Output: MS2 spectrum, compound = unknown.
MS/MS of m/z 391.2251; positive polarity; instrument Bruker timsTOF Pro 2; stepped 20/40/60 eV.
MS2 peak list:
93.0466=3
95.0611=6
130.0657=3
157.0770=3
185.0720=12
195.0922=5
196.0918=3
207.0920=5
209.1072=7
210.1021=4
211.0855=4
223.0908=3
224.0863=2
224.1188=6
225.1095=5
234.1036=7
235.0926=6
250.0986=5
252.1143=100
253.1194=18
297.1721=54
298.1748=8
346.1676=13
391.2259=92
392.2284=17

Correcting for [M+H]+, the parent compound comes out at 391.2251 - 1.0073 = 390.2178 Da.
My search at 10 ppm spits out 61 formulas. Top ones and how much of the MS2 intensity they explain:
C10H29F2N10O2P -0.6 ppm, 80%
C11H31FN8O4S +1.3 ppm, 79%
C22H26N6O +2.6 ppm, 85%
C14H30N8O3S +4.3 ppm, 85%
Coverage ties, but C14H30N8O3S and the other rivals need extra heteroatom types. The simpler C22H26N6O is right (+2.6 ppm; RDBE 13).
Peak-by-peak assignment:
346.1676 C20H20N5O+, loss of dimethylamine or ethylamine (C2H7N)
297.1721 C17H21N4O+, loss of C5H6N2
252.1143 C15H14N3O+, loss of C7H13N3
234.1036 C15H12N3+, loss of C7H15N3O
209.1072 C14H13N2+, loss of C8H14N4O
185.0720 C11H9N2O+, loss of C11H18N4
95.0611 C5H7N2+, loss of C17H20N4O
Annotation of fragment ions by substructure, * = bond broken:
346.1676 *C(=O)c1cn(-c2ccccc2)nc1C1CCCN(Cc2cncnc2)C1
297.1721 *N1CCCC(c2nn(-c3ccccc3)cc2C(=O)NCC)C1
252.1143 *C(=O)c1cn(-c2ccccc2)nc1C1CCCN(*)C1
95.0611 *Cc1cncnc1
Our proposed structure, CCNC(=O)c1cn(-c2ccccc2)nc1C1CCCN(Cc2cncnc2)C1, matches the formula C22H26N6O.
